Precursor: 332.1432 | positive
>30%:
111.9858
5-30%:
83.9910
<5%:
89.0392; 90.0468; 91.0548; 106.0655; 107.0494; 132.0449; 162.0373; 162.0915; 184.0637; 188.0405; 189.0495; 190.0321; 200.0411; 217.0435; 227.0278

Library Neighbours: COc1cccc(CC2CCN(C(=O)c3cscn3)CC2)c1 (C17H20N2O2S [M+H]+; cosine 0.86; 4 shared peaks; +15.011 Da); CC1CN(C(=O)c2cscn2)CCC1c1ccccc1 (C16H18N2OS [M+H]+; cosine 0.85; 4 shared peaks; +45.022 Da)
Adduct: [M+H]+
Candidate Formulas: C12H24F2NO5P (-0.3 ppm), C15H15F2N7 (+0.7 ppm), C17H21N3O2S (+1.4 ppm); 51 CHNOPSFCl formulas within 10 ppm
Formula: C17H21N3O2S
Precursor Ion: C17H22N3O2S+
Fragments: 184.0637 C11H8N2O+; 111.9858 C4H2NOS+; 83.9910 C3H2NS+
Groups: amide, benzene ring, thiazole
Smiles: CC(C)N(C(=O)c1cscn1)c1ccc(CC(=O)N(C)C)cc1
Instrument: Bruker timsTOF Pro 2
Collision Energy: 60 eV
Ccs: 174.6
